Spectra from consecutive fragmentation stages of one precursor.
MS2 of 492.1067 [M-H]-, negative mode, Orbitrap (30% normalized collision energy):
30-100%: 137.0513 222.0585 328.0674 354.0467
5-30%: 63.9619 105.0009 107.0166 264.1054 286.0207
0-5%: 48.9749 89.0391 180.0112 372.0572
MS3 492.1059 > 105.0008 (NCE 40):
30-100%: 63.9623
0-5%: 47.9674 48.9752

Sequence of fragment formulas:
C22H23FN3O5S2- -(C19H18FN3O3S)-> C3H5O2S-
1. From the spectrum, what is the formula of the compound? C22H24FN3O5S2
2. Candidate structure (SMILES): CCCS(=O)(=O)c1c(S(=O)(=O)CCC)c2ccccn2c1C(=O)NN=Cc1cccc(F)c1
